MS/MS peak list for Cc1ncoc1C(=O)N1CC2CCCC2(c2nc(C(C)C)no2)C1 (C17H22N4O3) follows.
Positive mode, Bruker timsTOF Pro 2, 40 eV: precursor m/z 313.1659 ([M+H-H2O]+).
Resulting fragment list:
92.050 6
96.081 4
131.061 8 C8H7N2+
133.077 26 C8H9N2+
159.057 5 C9H7N2O+
176.083 100 C9H10N3O+
